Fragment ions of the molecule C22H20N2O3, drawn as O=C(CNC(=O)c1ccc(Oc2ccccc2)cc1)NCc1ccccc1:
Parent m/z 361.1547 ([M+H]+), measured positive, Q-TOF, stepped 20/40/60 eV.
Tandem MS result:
197.0605   999 [C13H9O2+]; 141.0704   288 [C11H9+]; 254.0817   153 [C15H12NO3+]; 115.0544   128; 91.0543   102 [C7H7+]; 108.0810   49 [C7H10N+]; 169.0650   27 [C12H9O+]
CCS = 199.8
